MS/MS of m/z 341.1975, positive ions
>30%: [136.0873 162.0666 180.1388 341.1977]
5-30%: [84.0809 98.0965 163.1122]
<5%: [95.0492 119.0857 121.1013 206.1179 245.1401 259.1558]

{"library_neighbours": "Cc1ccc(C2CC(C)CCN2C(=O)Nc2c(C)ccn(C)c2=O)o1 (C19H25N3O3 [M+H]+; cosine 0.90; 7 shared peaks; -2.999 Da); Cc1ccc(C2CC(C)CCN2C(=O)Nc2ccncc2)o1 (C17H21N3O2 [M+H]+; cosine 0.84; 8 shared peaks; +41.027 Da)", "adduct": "[M+H]+", "formula": "C19H24N4O2", "precursor_ion": "C19H25N4O2+", "fragments": "180.1388 C11H18NO+, 163.1122 C11H15O+, 162.0666 C8H8N3O+, 136.0873 C7H10N3+, 84.0809 C5H10N+", "groups": "urea; furan", "smiles": "C1(c2ccc(NC(=O)N3CCCCCC3c3ccc(C)o3)nn2)CC1", "name": "N-(6-cyclopropylpyridazin-3-yl)-2-(5-methylfuran-2-yl)azepane-1-carboxamide", "instrument": "Bruker timsTOF Pro 2", "collision_energy": "20 eV", "ccs": "185.6"}
